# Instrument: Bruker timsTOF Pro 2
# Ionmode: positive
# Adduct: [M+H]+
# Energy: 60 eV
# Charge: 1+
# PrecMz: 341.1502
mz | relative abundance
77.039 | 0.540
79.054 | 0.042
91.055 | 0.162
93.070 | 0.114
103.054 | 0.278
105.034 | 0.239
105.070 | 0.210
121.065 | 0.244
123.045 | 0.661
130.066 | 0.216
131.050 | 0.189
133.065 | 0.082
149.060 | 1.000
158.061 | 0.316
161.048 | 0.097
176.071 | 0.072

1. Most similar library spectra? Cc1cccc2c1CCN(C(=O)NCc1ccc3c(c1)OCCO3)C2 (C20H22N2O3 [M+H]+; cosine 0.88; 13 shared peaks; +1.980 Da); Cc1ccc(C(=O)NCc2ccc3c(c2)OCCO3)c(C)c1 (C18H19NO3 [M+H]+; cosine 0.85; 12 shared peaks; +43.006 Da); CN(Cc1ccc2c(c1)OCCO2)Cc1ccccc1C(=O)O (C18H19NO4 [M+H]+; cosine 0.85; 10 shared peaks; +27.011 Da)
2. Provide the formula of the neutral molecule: C19H20N2O4
3. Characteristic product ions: 91.055 = benzyl/tropylium; 77.039 = phenyl
4. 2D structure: O=C(NCc1ccc2c(c1)OCCO2)N1CCc2ccc(O)cc2C1
5. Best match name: N-[(2,3-dihydro-1,4-benzodioxin-6-yl)methyl]-7-hydroxy-1,2,3,4-tetrahydroisoquinoline-2-carboxamide
